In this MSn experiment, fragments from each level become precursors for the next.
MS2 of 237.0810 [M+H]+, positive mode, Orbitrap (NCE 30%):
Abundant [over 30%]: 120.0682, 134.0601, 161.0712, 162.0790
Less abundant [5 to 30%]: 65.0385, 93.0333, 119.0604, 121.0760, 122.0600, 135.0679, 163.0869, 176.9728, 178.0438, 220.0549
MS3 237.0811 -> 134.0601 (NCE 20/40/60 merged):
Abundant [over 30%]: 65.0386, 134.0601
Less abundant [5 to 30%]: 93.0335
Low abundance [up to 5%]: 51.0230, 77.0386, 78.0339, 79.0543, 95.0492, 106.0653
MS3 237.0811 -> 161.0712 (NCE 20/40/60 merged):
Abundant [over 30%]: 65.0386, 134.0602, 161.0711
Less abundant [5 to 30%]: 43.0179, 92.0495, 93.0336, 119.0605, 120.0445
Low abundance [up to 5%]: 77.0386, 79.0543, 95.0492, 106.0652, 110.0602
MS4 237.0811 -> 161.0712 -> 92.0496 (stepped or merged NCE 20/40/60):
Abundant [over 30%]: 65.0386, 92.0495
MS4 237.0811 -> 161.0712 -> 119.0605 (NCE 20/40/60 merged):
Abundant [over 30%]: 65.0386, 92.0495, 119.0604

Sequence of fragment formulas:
C10H13N4OS+ -(C2H5N3S)-> C8H8NO+
C10H13N4OS+ -(CH4N2S)-> C9H9N2O+ -(C3H3NO)-> C6H6N+
C10H13N4OS+ -(CH4N2S)-> C9H9N2O+ -(C2H2O)-> C7H7N2+
Neutral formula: C10H12N4OS
Connectivity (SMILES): CC(=O)Nc1ccc(C=NNC(N)=S)cc1
Name: Thiacetazone
